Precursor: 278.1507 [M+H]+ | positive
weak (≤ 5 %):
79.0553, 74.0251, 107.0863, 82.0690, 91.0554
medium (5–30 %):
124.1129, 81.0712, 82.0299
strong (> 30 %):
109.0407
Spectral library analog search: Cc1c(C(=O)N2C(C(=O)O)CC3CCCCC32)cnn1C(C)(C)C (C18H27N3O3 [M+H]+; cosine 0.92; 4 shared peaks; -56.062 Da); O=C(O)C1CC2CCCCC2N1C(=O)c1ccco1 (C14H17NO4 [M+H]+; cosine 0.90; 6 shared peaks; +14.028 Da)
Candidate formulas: C11H20FN3O4 (-1.3 ppm), C14H19N3O3 (+2.8 ppm), C12H21F2N3S (+3.6 ppm), C11H23N3O3S (-9.3 ppm); 12 CHNOPSFCl formulas within 10 ppm
So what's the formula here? C14H19N3O3
Which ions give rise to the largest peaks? 124.1129 C8H14N+, 109.0407 C5H5N2O+, 82.0299 C4H4NO+, 81.0712 C6H9+, 79.0553 C6H7+
Propose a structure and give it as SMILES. Cc1[nH]ncc1C(=O)N1C(C(=O)O)CC2CCCCC21
Instrument: Bruker timsTOF Pro 2
Collision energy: 60 eV
CCS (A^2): 163.0
